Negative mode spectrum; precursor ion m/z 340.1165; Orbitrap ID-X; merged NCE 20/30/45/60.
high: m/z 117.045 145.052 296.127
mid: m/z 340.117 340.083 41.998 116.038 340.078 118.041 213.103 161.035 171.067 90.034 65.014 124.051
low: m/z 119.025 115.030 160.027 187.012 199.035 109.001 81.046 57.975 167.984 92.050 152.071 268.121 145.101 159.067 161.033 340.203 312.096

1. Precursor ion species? [M-H]-
2. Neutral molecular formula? C15H15N7O3
3. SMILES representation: Cn1cc(C(=O)NCCn2cc(-c3ccc(C(=O)O)cn3)nn2)cn1
